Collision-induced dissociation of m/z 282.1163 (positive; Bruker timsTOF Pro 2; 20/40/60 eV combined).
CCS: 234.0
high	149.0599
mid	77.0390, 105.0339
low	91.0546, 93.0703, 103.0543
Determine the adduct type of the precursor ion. [M+H]+
Neutral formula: C14H19NO3S
Fingerprint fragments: 91.0546 = benzyl/tropylium, 77.0390 = phenyl
Structural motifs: amide; thioether; benzene ring
Structure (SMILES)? CC(C)NC(=O)CSCc1cccc2c1OCCO2
What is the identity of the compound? 2-{[(2,3-dihydro-1,4-benzodioxin-5-yl)methyl]sulfanyl}-N-(propan-2-yl)acetamide
